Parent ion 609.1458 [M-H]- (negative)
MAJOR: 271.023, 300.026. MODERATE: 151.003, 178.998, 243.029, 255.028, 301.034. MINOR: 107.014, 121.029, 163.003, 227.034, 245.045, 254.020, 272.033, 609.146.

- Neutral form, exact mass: 610.1534
- Formula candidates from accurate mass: C17H34Cl2FN10O5PS (-0.4 ppm), C27H30O16 (-0.5 ppm), C24H31ClN8O5S2 (-2.7 ppm), C24H25ClF2N8O7 (+4.6 ppm), C36H23F5N2S (+4.7 ppm); 503 CHNOPSFCl formulas within 5 ppm
- Which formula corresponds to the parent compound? C27H30O16
- Which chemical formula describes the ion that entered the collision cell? C27H29O16-
- Characteristic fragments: 151.003 = flavonoid A-ring RDA ion (1,3A-)
- Class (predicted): Flavonoid glycosides
- NP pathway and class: Shikimates and Phenylpropanoids; Flavonoids
- Candidate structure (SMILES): c1(O)cc(O)c2c(=O)c(OC3OC(COC4OC(C)C(O)C(O)C4O)C(O)C(O)C3O)c(-c3ccc(O)c(O)c3)oc2c1
- Which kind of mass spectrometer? Orbitrap ID-X
- CE: NCE 20/45/60 merged
